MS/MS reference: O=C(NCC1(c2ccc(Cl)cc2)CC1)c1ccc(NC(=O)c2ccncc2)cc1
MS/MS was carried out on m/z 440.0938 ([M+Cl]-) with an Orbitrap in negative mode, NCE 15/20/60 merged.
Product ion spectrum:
>30% at m/z 404.117 [C23H19ClN3O2-].
5-30% at m/z 41.998 [CNO-]; 92.050 [C6H6N-]; 122.024; 196.064; 252.077 [C14H10N3O2-]; 325.075 [C18H14ClN2O2-].
<5% at m/z 161.035 [C8H5N2O2-]; 197.071; 206.037 [C11H9ClNO-]; 240.077 [C13H10N3O2-].
